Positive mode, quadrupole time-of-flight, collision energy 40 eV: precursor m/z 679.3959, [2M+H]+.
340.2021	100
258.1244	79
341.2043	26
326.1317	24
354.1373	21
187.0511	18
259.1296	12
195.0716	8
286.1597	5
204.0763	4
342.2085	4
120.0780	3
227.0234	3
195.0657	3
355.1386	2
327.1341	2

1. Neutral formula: C20H25N3O2
2. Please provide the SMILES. Cc1nnc(-c2cccc(C(=O)N(CC3CC3)C3CCCCC3)c2)o1
